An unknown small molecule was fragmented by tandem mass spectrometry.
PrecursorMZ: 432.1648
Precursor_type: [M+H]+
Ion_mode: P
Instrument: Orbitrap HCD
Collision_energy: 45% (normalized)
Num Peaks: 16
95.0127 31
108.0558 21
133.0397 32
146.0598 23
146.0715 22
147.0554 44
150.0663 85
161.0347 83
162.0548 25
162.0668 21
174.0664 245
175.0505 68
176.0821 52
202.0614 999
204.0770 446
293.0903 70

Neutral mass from [M+H]+: 432.1648 - 1.0073 = 431.1575 Da.
At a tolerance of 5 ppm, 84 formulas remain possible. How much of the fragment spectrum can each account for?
C22H24F2N3O2P +0.2 ppm, 100%
C18H21F4N5O3 -1.2 ppm, 100%
C16H26N5O7P +1.2 ppm, 100%
C21H20F3N5O2 +1.4 ppm, 100%
C17H22N9O3P -1.9 ppm, 100%
Fragment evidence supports C21H20F3N5O2 and C18H21F4N5O3 equally; accepted formula C21H20F3N5O2 at +1.4 ppm with RDBE 13.
Breaking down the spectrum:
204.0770 C10H10N3O2+, loss of C11H11F3N2
202.0614 C10H8N3O2+, loss of C11H13F3N2
175.0505 C9H7N2O2+, loss of C12H14F3N3
174.0664 C9H8N3O+, loss of C12H13F3N2O
161.0347 C8H5N2O2+, loss of C13H16F3N3
Structure: Cn1cc(-n2cc(C(=O)N3CCN(c4cccc(C(F)(F)F)c4)CC3)ccc2=O)cn1 (C21H20F3N5O2).
